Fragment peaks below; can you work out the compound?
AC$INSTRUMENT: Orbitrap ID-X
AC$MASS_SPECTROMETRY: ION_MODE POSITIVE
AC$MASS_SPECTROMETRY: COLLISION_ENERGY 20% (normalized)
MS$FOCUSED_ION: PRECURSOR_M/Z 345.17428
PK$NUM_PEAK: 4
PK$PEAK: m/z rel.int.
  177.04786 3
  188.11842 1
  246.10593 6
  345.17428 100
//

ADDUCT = [M+H]+
FORMULA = C18H24N4OS
SMILES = CC(C)N1CCC(N2CCN(c3nc4ccccc4s3)CC2)C1=O
NAME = 3-[4-(1,3-benzothiazol-2-yl)piperazin-1-yl]-1-(propan-2-yl)pyrrolidin-2-one
